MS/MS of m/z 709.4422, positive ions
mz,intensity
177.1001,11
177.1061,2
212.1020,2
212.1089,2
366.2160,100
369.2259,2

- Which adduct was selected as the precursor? [2M+Na]+
- From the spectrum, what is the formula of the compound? C20H29N3O2
- Which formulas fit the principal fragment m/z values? 366.2160 C20H29N3NaO2+, 177.1001 C8H14N2NaO+
- Annotation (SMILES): Cc1ccc(CC(C)NC(=O)N2CCCC2C(=O)NC2CC2)c(C)c1
- MS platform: Bruker timsTOF Pro 2
- CE: 60 eV
- Collision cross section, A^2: 263.0
